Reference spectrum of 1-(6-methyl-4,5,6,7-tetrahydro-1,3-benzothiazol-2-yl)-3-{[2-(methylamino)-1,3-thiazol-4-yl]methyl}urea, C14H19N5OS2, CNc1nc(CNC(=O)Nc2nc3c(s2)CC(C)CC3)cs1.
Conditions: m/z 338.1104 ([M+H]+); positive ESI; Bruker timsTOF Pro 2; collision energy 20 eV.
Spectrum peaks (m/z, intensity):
dominant, >30%: 127.033 [C5H7N2S+] / 144.059 [C5H10N3S+] / 195.060 [C9H11N2OS+]
intermediate, 5-30%: 169.080 [C8H13N2S+] / 338.106
minor, <5%: 170.039 [C6H8N3OS+] / 197.059
